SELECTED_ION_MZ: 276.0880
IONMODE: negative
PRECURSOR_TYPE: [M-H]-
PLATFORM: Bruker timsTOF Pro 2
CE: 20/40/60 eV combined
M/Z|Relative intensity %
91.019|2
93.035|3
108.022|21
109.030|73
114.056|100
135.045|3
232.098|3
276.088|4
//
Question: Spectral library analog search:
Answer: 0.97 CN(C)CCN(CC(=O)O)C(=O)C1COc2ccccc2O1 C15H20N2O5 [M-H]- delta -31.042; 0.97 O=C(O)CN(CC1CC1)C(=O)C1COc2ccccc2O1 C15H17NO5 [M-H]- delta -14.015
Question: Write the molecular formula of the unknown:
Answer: C14H15NO5
Question: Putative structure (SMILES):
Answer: c1cccc2c1OCC(C(=O)N1CCCC1C(=O)O)O2
